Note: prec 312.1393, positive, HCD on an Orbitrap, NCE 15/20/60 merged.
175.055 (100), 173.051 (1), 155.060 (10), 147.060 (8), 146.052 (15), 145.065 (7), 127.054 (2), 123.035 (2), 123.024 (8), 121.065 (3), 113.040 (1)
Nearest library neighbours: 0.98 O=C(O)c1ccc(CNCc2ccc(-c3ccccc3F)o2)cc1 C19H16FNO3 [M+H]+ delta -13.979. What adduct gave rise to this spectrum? [M+H]+. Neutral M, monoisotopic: 311.1322. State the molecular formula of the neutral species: C19H18FNO2. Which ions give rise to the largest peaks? 175.055 C11H8FO+, 147.060 C10H8F+, 146.052 C10H7F+, 145.065 C10H9O+, 121.065 C8H9O+. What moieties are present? methoxy, secondary amine, benzene ring, furan, aryl fluoride. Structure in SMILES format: COc1ccc(CNCc2ccc(-c3ccc(F)cc3)o2)cc1. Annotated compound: 1-[5-(4-fluorophenyl)furan-2-yl]-N-(4-methoxybenzyl)methanamine.
